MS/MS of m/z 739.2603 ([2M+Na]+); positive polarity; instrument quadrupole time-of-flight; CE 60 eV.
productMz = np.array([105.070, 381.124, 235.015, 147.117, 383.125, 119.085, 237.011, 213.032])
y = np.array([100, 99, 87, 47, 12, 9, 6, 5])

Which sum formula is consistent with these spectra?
C19H22N2O3S
Which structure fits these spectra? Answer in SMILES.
Cc1ccccc1C(NS(=O)(=O)Cc1noc2ccccc12)C(C)C
Identified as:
1-(1,2-benzoxazol-3-yl)-N-[2-methyl-1-(2-methylphenyl)propyl]methanesulfonamide
